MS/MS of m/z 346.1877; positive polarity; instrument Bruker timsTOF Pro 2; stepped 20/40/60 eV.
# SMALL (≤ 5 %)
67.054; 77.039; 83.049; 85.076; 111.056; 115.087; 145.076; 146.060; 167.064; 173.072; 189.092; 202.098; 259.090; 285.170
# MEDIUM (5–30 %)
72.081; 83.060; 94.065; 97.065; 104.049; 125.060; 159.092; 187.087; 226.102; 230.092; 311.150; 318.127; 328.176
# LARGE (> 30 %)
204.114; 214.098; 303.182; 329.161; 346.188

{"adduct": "[M+H]+", "formula": "C17H23N5O3", "smiles": "Cc1c(NC(=O)C(NC(N)=O)C(C)C)c(=O)n(-c2ccccc2)n1C"}
